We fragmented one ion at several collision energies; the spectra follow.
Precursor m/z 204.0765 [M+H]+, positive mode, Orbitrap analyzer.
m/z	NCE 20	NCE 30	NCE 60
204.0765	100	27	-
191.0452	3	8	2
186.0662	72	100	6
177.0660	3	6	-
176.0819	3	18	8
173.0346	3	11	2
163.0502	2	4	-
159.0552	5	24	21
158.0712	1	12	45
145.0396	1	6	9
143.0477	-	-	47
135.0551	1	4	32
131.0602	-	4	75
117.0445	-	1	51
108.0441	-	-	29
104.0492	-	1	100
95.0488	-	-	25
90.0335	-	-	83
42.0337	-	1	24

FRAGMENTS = 186.0662 C10H8N3O+; 176.0819 C9H10N3O+; 173.0346 C9H5N2O2+; 158.0712 C9H8N3+; 143.0477 C8H5N3+; 108.0441 C6H6NO+; 90.0335 C6H4N+
FORMULA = C10H9N3O2
SMILES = Cn1cc(-c2ncccc2C(=O)O)cn1
